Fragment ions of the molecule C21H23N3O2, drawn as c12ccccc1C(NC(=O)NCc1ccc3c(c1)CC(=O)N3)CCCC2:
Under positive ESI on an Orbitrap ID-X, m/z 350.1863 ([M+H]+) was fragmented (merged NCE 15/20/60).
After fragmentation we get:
91.0545 <20>(C7H7+) 117.0703 <36>(C9H9+) 118.0656 <42>(C8H8N+) 134.0600 <29>(C8H8NO+) 145.1013 <73>(C11H13+)
146.0601 <100>(C9H8NO+) 217.1339 <43>(C13H17N2O+) 350.1867 <14>(C21H24N3O2+)
